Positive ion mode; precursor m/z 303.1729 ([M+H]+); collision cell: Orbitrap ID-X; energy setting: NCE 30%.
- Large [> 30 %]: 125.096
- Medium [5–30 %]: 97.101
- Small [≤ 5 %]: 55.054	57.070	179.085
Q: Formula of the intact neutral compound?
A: C14H26N2O3S
Q: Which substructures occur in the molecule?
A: amide, sulfonamide, pyrrolidine
Q: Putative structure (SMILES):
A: CC1(C)C(C(=O)NCC2CCN(S(C)(=O)=O)C2)C1(C)C
